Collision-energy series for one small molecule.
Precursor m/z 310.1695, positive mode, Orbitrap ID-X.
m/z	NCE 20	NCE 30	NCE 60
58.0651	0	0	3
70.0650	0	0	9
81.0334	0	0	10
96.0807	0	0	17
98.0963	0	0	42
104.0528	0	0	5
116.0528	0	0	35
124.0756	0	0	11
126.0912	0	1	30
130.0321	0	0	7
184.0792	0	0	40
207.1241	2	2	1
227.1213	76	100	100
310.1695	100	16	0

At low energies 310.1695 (C14H24N5OS+) dominates the spectrum; 227.1213 (C11H19N2OS+) does so at high energies.
1. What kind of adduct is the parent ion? [M+H]+
2. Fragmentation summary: 227.1213 C11H19N2OS+; 184.0792 C9H14NOS+; 126.0912 C7H12NO+; 124.0756 C7H10NO+; 116.0528 C5H10NS+; 98.0963 C6H12N+; 96.0807 C6H10N+; 81.0334 C5H5O+
3. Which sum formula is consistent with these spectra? C14H23N5OS
4. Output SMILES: Cn1ncnc1CN1CCCC(C(=O)N2CCSCC2)C1
